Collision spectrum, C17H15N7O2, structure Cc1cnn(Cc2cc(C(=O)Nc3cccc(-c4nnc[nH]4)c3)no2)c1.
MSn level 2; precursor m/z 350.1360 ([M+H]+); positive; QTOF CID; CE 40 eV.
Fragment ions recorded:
> 30 %: 95.061 [C5H7N2+], 164.082 [C8H10N3O+], 159.067 [C8H7N4+], 187.062 [C9H7N4O+], 144.056 [C8H6N3+]. 5–30 %: 83.060 [C4H7N2+], 132.056 [C7H6N3+], 117.045. ≤ 5 %: 82.029 [C4H4NO+], 145.039 [C8H5N2O+], 162.067 [C8H8N3O+], 240.088 [C12H10N5O+], 160.051 [C8H6N3O+].
Ion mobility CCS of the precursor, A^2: 179.0
